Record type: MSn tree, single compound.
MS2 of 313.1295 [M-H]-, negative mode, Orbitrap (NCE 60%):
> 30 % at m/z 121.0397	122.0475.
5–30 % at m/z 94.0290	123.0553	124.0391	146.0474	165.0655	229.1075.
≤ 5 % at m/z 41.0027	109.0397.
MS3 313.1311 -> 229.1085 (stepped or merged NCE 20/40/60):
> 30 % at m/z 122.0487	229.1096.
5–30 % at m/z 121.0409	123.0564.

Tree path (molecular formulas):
C16H17N4O3- -(C4H4O2)-> C12H13N4O-
Q: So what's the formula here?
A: C16H18N4O3
Q: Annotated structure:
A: CC(=O)Nc1ccc(Oc2ccc(NC(C)=O)c(N)c2)cc1N
